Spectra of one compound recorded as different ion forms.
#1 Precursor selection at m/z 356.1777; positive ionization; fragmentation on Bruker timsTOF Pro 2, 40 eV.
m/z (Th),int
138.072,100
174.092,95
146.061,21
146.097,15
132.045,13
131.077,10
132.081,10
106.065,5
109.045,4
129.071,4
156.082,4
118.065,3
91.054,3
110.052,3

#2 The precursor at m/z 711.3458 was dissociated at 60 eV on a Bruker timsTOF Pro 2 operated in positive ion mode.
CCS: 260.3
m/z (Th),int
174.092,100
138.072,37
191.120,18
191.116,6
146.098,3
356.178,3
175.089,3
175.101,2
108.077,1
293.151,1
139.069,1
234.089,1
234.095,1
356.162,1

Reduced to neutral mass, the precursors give 355.1704 from 356.1777 as [M+H]+; 355.1693 from 711.3458 as [2M+H]+.
1. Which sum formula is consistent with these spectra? C20H22FN3O2
2. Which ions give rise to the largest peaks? from the [M+H]+ precursor, 138.072 C8H9FN+, 132.045 C8H6NO+, 109.045 C7H6F+, 106.065 C7H8N+
3. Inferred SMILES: Cc1cc(F)ccc1NCC(=O)NCc1cccc(NC(=O)C2CC2)c1
4. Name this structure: N-[3-({2-[(4-fluoro-2-methylphenyl)amino]acetamido}methyl)phenyl]cyclopropanecarboxamide
